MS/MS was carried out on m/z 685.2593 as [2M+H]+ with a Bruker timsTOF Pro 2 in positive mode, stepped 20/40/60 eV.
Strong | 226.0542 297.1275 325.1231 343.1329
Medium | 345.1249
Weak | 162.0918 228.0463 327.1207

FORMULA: C15H22N2O5S
SMILES: CC(C)NS(=O)(=O)c1ccc(C(=O)NCC(C)(C)C(=O)O)cc1
